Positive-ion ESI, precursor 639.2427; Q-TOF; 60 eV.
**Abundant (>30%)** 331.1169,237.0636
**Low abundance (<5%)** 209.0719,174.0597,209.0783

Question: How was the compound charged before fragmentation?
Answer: [2M+Na]+
Question: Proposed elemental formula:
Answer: C17H16N4O2
Question: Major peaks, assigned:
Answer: 331.1169 C17H16N4NaO2+, 237.0636 C12H10N2NaO2+
Question: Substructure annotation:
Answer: amide, benzene ring, pyridine, indole
Question: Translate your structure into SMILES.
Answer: Cc1[nH]c2ccccc2c1C(=O)NCC(=O)Nc1ccccn1
